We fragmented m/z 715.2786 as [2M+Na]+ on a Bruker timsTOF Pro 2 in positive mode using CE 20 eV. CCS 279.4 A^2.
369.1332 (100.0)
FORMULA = C17H19FN4O3
PRECURSOR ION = C34H38F2N8NaO6+
